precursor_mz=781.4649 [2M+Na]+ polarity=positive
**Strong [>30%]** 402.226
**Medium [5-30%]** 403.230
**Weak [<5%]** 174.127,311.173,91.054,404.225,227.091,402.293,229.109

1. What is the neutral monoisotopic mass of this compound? 379.2372
2. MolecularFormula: C22H29N5O
3. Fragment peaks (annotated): 402.226 C22H29N5NaO+
4. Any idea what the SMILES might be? C1CCN(Cc2ccccc2)C(C(=O)NCc2nnc(C3CC3)n2C2CC2)C1
5. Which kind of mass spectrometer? Bruker timsTOF Pro 2
6. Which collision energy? 60 eV
7. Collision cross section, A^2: 282.2
